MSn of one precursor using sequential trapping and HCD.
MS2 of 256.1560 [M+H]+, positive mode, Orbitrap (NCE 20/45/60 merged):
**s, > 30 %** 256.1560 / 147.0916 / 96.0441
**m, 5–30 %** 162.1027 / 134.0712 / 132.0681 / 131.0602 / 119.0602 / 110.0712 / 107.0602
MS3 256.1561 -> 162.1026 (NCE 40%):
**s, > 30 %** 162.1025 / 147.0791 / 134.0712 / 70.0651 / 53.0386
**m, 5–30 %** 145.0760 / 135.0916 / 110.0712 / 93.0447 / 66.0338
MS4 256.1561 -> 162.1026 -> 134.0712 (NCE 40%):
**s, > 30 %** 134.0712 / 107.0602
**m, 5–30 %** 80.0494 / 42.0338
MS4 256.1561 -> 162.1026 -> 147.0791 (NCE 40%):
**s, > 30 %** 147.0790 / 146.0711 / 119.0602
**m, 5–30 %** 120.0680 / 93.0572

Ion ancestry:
C14H18N5+ -(C5H6N2)-> C9H12N3+ -(C2H4)-> C7H8N3+
C14H18N5+ -(C5H6N2)-> C9H12N3+ -(CH3)-> C8H9N3+
FORMULA	C14H17N5
NAME	6-methyl-N-[1-(pyridin-2-yl)pyrrolidin-3-yl]pyrimidin-4-amine
SMILES	Cc1cc(NC2CCN(c3ccccn3)C2)ncn1
